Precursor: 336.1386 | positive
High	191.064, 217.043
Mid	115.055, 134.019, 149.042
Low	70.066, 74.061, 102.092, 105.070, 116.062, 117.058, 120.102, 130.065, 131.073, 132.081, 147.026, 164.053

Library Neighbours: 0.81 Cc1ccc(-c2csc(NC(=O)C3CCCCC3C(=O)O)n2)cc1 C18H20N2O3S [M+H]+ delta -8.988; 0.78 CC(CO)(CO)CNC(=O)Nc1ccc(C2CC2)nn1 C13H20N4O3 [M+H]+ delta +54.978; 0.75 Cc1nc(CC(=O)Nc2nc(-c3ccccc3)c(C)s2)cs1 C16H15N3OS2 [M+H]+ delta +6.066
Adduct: [M+H]+
Formula: C16H21N3O3S
Rdbe: 8
Smiles: c1nc(NC(=O)NC(CO)CCOC)sc1-c1ccccc1C
Instrument: Bruker timsTOF Pro 2
Collision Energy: 40 eV
Ccs: 183.5
